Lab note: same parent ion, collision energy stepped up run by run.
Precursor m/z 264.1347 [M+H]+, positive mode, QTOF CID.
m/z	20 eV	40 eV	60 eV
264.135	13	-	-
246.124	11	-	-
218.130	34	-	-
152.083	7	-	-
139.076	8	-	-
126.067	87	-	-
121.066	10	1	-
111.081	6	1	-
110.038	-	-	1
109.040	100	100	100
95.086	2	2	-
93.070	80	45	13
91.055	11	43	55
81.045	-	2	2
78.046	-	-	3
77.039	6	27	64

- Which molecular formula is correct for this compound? C13H17N3O3
- 2D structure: Cc1c[nH]nc1C(=O)NC1CC2CC(C(=O)O)CC21
